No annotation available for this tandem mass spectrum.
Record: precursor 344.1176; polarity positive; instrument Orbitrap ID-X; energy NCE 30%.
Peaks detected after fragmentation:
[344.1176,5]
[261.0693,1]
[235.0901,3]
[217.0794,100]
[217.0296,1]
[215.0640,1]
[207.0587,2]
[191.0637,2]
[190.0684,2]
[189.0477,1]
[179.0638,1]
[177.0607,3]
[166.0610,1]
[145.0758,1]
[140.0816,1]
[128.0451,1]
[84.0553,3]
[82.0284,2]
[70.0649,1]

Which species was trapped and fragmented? [M+H]+. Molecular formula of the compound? C16H17N5O2S. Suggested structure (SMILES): Cc1ccc(C)c2sc(N3CC(OC(=O)c4cn(C)nn4)C3)nc12.
